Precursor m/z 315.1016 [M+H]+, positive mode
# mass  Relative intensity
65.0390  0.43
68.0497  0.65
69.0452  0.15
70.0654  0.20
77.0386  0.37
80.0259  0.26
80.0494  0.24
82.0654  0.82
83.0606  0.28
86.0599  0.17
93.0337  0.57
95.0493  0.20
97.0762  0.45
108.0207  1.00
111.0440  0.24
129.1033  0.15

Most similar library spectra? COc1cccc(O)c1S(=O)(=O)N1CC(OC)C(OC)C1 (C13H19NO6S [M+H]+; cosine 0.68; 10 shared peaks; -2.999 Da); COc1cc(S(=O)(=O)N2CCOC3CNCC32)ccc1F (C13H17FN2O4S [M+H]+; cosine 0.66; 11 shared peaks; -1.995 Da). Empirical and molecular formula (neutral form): C13H18N2O5S. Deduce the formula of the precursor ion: C13H19N2O5S+. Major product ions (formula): 108.0207 C6H4O2+; 97.0762 C5H9N2+; 93.0337 C6H5O+; 83.0606 C4H7N2+; 82.0654 C5H8N+; 77.0386 C6H5+; 68.0497 C4H6N+; 65.0390 C5H5+. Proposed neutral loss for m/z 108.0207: C7H15N2O3S. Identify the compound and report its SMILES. COc1cccc(O)c1S(=O)(=O)N1CC(NC2COC2)C1. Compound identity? 3-methoxy-2-({3-[(oxetan-3-yl)amino]azetidin-1-yl}sulfonyl)phenol. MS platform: Bruker timsTOF Pro 2. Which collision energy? 60 eV. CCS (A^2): 169.3.
